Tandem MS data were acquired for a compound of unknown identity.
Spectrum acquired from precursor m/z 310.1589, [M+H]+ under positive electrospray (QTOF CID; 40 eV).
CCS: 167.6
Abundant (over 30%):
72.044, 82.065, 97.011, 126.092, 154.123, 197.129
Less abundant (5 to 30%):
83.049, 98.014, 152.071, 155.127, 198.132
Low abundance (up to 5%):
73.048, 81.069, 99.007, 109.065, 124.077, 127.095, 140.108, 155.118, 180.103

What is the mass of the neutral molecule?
309.1511
Can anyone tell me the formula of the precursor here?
C15H24N3O2S+
Product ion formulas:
154.123 C9H16NO+, 126.092 C7H12NO+, 97.011 C5H5S+, 82.065 C5H8N+, 72.044 C3H6NO+
Label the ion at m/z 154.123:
C9H16NO+
Proposed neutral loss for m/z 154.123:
C6H8N2OS
Give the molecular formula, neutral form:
C15H23N3O2S
Degrees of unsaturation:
6
Moieties:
amide; urea; piperidine; thiophene
Output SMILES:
CN(C)C(=O)CC1CCN(C(=O)NCc2ccsc2)CC1
